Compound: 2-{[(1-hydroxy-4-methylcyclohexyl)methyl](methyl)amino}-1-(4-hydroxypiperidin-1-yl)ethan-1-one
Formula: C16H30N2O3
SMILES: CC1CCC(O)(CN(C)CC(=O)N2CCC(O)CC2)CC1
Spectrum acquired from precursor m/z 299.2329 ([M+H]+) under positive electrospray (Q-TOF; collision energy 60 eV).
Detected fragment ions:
# Less abundant, 5 to 30%
140.144 [C9H18N+]; 137.120 [C9H15N+]; 124.112 [C8H14N+]; 122.097 [C8H12N+]; 108.081 [C7H10N+]; 107.086 [C8H11+]; 96.081 [C6H10N+]; 95.073 [C6H9N+]; 94.065 [C6H8N+]; 93.070 [C7H9+]; 91.054 [C7H7+]; 84.081 [C5H10N+]; 82.065 [C5H8N+]; 81.070 [C6H9+]; 79.054 [C6H7+]; 77.039 [C6H5+]
# Abundant, over 30%
152.144 [C10H18N+]; 110.097 [C7H12N+]; 109.101 [C8H13+]; 67.054 [C5H7+]
